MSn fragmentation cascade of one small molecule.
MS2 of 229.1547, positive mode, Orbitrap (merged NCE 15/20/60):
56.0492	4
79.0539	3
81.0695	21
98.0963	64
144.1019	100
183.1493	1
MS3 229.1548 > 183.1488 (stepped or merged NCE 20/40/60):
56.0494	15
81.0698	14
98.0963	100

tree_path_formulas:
C11H21N2O3+ -(CH2O2)-> C10H19N2O+
Question: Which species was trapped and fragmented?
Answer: [M+H]+
Question: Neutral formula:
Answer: C11H20N2O3
Question: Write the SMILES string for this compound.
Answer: C(=O)(NC(C)C)NC1(C(=O)O)CCCCC1
